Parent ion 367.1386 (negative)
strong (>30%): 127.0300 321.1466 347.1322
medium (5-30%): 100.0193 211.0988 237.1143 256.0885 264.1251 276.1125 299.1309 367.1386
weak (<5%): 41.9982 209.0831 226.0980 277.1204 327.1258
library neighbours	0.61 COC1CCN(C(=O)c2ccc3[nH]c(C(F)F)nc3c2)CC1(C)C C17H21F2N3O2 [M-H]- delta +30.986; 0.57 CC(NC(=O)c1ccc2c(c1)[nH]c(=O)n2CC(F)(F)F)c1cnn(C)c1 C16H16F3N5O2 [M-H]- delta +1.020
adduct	[M-H]-
formula	C17H19F3N4O2
fragments	347.1322 C17H17F2N4O2-, 211.0988 C12H11N4-, 127.0300 C8H3N2-
smiles	CN1CC=C(CNC(=O)c2ccc3c(c2)[nH]c(=O)n3CC(F)(F)F)CC1
instrument	Orbitrap ID-X, MSn scans merged into one pseudo-MS2
collision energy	NCE 20/30/40/60 merged
